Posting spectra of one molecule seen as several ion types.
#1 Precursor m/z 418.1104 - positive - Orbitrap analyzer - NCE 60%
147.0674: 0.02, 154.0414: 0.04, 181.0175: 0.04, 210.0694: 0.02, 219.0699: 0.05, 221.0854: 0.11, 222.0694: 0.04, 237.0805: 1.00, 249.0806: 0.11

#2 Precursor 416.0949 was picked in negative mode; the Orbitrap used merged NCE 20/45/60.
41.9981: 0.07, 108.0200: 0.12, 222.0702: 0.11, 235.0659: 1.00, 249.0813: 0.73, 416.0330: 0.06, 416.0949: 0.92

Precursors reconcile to 417.1031 from 418.1104 as [M+H]+; 417.1022 from 416.0949 as [M-H]-.
formula	C19H20ClN5O2S
fragments	from the [M-H]- precursor, 249.0813 C11H13N4OS-, 235.0659 C10H11N4OS-, 41.9981 CNO-
smiles	Cc1ccc(Cl)cc1NC(=O)Cn1cnc2nc(N3CCCCC3)sc2c1=O
